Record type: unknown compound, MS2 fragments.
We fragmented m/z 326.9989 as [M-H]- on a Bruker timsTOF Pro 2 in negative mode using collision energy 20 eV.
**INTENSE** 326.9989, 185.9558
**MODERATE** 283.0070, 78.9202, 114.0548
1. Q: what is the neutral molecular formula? C12H13BrN2O4
2. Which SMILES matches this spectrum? O=C(O)C1CCN(C(=O)Cn2cc(Br)ccc2=O)C1
